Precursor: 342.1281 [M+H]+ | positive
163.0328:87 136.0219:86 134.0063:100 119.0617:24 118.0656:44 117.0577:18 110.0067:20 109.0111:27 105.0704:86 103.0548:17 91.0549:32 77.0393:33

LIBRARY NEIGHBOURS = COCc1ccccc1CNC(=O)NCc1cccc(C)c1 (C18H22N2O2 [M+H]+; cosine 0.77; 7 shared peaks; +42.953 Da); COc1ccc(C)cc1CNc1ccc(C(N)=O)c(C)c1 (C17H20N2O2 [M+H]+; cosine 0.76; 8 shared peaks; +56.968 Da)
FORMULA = C18H19N3O2S
DIAGNOSTIC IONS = 91.0549 = benzyl/tropylium, 77.0393 = phenyl
RDBE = 11
GROUPS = amide, methoxy, benzene ring, thiophene, pyrazole
SMILES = COCc1ccccc1CNC(=O)Cn1ccc(-c2ccsc2)n1
INSTRUMENT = Bruker timsTOF Pro 2
COLLISION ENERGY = 60 eV
CCS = 183.3
